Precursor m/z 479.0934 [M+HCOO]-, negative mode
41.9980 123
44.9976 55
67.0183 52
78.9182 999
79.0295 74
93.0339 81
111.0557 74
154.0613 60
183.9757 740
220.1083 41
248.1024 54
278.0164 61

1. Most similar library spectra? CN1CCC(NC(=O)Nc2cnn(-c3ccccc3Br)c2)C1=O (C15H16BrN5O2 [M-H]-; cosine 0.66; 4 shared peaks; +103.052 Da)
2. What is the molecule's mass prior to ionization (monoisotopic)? 434.0954
3. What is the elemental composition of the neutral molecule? C19H23BrN4O3
4. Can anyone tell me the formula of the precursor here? C20H24BrN4O5-
5. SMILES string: C1(C(=O)Nc2ccc(Br)c(C)c2)CCN(C(=O)c2cn(C)nc2OC)CC1
6. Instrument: Orbitrap ID-X
7. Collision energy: 60% (normalized)
